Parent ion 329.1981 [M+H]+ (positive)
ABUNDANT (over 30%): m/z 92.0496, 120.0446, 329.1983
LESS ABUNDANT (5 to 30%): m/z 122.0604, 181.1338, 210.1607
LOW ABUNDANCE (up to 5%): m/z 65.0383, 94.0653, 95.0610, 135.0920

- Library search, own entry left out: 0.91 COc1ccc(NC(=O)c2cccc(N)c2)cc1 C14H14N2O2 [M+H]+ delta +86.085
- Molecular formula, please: C18H24N4O2
- Write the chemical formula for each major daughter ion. 210.1607 C11H20N3O+, 181.1338 C10H17N2O+, 122.0604 C7H8NO+, 120.0446 C7H6NO+, 92.0496 C6H6N+
- Structure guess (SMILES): CCOCC1CN(C(=O)c2cccnc2C)CC1c1cnn(C)c1
- MS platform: Bruker timsTOF Pro 2
- Energy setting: 20/40/60 eV combined
- Collision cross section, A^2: 185.6
